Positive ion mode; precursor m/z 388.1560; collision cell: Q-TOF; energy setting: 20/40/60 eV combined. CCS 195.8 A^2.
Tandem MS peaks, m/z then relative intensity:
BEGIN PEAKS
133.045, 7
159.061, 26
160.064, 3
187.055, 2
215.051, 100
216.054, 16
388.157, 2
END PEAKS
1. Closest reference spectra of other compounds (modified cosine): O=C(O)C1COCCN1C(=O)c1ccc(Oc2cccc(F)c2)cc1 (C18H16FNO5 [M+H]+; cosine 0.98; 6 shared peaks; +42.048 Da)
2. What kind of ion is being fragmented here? [M+H]+
3. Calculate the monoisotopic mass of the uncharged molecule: 387.1482
4. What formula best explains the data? C21H22FNO5
5. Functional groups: carboxylic acid; amide; benzene ring; aryl fluoride
6. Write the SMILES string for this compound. O=C(O)CCN(C(=O)c1ccc(Oc2cccc(F)c2)cc1)C1CCOCC1
